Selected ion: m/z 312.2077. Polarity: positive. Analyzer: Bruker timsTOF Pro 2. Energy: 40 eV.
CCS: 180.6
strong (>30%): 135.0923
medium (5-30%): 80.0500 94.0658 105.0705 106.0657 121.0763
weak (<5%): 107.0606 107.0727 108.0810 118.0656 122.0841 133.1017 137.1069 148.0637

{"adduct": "[M+H]+", "formula": "C19H25N3O", "fragments": "135.0923 C8H11N2+; 94.0658 C6H8N+; 80.0500 C5H6N+", "smiles": "Cc1cccc(C(C)CNC(=O)N(C)C(C)c2ccncc2)c1"}
